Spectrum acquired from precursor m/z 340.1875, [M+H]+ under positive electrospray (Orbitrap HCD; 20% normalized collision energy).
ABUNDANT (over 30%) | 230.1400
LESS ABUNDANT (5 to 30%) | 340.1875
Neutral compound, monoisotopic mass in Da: 339.1808
Empirical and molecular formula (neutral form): C17H21N7O
Write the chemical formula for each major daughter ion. 230.1400 C12H16N5+
Canonical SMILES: Cc1cnc(OCC2CCCN(c3ncnc4c3cnn4C)C2)nc1
